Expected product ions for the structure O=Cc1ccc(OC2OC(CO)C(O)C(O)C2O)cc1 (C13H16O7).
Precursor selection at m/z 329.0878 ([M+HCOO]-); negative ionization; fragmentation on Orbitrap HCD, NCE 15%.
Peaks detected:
44.998	36
121.030	100
283.083	2
